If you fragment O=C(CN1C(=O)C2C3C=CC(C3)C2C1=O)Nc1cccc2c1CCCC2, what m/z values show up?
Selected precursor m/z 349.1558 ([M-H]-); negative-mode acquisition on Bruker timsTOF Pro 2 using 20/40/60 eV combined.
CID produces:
82.0298, 3 [C4H4NO-] | 96.0093, 40 [C4H2NO2-] | 110.0246, 14 [C5H4NO2-] | 162.0563, 3 [C9H8NO2-] | 176.0717, 3 [C10H10NO2-] | 186.0925, 4 [C12H12NO-] | 239.1185, 3 [C15H15N2O-] | 283.1096, 81 [C16H15N2O3-] | 307.1453, 2 [C19H19N2O2-] | 349.1564, 100 [C21H21N2O3-]
